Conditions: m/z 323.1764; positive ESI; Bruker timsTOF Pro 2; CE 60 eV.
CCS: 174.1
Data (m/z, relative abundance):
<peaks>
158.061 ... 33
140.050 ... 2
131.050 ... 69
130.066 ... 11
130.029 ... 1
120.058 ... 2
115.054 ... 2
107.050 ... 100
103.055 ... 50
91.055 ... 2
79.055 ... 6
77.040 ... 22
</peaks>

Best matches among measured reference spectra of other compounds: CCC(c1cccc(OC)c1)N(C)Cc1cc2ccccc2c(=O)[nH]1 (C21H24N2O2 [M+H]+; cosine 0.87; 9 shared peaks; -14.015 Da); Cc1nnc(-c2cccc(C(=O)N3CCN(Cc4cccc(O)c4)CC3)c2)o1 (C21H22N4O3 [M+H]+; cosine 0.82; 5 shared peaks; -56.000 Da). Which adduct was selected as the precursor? [M+H]+. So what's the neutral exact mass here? 322.1681. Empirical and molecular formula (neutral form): C20H22N2O2. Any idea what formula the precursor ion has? C20H23N2O2+. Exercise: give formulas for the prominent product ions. 158.061 C10H8NO+, 131.050 C9H7O+, 130.066 C9H8N+, 107.050 C7H7O+, 103.055 C8H7+, 79.055 C6H7+, 77.040 C6H5+. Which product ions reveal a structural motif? 107.050 = hydroxybenzyl, 77.040 = phenyl. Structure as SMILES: CC(Cc1ccc(O)cc1)N(C)Cc1cc2ccccc2c(=O)[nH]1. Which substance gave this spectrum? 3-({[1-(4-hydroxyphenyl)propan-2-yl](methyl)amino}methyl)-1,2-dihydroisoquinolin-1-one.
